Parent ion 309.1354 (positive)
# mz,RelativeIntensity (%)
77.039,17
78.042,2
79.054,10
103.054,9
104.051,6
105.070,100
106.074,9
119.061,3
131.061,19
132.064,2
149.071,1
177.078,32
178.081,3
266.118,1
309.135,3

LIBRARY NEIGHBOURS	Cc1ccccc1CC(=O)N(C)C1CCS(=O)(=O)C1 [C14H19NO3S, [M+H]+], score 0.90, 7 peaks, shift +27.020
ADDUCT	[M+H]+
NEUTRAL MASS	308.1273
CANDIDATE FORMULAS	C14H17FN4O3 (-1.1 ppm), C17H16N4O2 (+2.6 ppm), C9H21ClN8S (-5.6 ppm); 36 CHNOPSFCl formulas within 10 ppm
FORMULA	C17H16N4O2
PRECURSOR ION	C17H17N4O2+
RDBE	12
SMILES	c1cccc(C(C)C(=O)OCc2nnnn2-c2ccccc2)c1
INSTRUMENT	Bruker timsTOF Pro 2
COLLISION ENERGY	stepped 20/40/60 eV
CCS	167.6
